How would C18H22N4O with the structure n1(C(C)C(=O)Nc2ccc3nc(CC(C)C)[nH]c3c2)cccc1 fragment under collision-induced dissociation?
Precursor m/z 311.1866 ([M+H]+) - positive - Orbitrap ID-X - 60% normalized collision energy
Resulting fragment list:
> 30 % | 216.113 [C12H14N3O+], 105.070, 94.065 [C6H8N+]
5–30 % | 216.150 [C13H18N3+], 190.134 [C11H16N3+], 189.126 [C11H15N3+], 173.095 [C10H11N3+], 173.058 [C9H7N3O+], 147.079 [C8H9N3+], 91.054
≤ 5 % | 244.145 [C14H18N3O+], 201.089 [C11H11N3O+], 188.094, 179.118, 174.066 [C9H8N3O+], 146.071 [C8H8N3+], 133.076 [C8H9N2+], 96.044, 95.073 [C6H9N+]
